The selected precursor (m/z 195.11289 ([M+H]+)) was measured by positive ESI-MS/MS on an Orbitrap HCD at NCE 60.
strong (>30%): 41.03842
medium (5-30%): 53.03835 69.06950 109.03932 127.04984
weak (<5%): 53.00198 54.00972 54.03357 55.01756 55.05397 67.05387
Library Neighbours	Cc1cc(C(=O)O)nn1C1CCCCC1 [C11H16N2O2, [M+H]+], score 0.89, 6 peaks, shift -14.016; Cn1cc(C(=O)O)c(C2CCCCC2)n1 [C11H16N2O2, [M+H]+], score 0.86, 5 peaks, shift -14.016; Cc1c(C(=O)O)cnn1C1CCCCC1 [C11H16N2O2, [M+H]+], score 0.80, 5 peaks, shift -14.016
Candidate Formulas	C10H14N2O2 (+0.4 ppm), C5H15ClN6 (+4.8 ppm)
Formula	C10H14N2O2
Fragments	127.04984 C5H7N2O2+; 109.03932 C5H5N2O+; 69.06950 C5H9+; 53.03835 C4H5+; 41.03842 C3H5+
Groups	carboxylic acid; pyrazole
Smiles	Cc1cc(C(=O)O)nn1C(C)C1CC1
